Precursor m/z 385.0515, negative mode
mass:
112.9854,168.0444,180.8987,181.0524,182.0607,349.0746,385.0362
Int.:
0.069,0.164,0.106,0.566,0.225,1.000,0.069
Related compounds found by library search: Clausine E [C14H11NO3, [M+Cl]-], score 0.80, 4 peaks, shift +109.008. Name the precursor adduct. [M+Cl]-. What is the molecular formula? C20H15ClN2O2. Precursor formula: C20H15Cl2N2O2-. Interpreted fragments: 349.0746 C20H14ClN2O2-, 182.0607 C12H8NO-. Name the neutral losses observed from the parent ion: ClH (hydrogen chloride) to 349.0746. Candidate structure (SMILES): c1ccc2cccc3c2c1N(CC(=O)Nc1ccc(Cl)cc1C)C3=O. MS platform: Orbitrap ID-X, MSn scans merged into one pseudo-MS2. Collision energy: NCE 15/20/40/60 merged.
